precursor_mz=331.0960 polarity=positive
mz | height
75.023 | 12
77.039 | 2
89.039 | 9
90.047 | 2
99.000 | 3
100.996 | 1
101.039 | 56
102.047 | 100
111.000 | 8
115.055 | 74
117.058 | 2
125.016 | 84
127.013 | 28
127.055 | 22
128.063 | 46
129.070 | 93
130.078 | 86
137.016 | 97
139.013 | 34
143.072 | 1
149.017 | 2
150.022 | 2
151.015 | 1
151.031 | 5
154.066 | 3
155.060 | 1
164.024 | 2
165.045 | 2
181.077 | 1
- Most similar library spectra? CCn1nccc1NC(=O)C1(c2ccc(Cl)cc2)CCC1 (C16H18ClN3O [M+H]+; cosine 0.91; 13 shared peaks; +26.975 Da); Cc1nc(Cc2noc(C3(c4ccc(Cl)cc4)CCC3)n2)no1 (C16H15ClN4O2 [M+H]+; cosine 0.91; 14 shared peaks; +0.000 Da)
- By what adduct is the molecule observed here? [M+H]+
- What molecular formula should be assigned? C16H15ClN4O2
- Identify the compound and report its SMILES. Cc1nc(Cc2noc(C3(c4cccc(Cl)c4)CCC3)n2)no1
- Which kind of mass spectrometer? Bruker timsTOF Pro 2
- Which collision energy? 60 eV
- Collision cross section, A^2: 172.4
